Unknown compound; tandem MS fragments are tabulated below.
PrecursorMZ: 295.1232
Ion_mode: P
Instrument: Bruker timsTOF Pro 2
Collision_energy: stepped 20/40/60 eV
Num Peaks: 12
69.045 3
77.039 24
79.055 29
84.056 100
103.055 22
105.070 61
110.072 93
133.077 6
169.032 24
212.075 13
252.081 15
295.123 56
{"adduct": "[M+H]+", "formula": "C13H18N4O2S", "smiles": "CCc1ccc(S(=O)(=O)NC(C)c2nncn2C)cc1"}
